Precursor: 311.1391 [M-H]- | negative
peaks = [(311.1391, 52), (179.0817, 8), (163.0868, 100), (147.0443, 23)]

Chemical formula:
C18H20N2O3
Determine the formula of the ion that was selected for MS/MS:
C18H19N2O3-
Fragment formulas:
179.0817 C9H11N2O2-, 163.0868 C9H11N2O-, 147.0443 C9H7O2-
What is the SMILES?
COc1ccc(CC(=O)NNC(=O)CCc2ccccc2)cc1
Instrument:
Orbitrap ID-X
Energy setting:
NCE 20%
